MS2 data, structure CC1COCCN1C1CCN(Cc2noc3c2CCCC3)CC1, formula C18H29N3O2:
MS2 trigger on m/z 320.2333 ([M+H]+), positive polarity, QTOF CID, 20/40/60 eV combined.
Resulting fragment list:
M/Z | RA | Ion
--- | --- | ---
79.055 | 26 | C6H7+
96.082 | 284 | C6H10N+
108.082 | 30 | C7H10N+
136.077 | 37 | C8H10NO+
165.103 | 92 | C9H13N2O+
191.119 | 35 | C11H15N2O+
219.150 | 711 | C13H19N2O+
320.234 | 999 | C18H30N3O2+
Ion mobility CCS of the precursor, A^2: 176.7
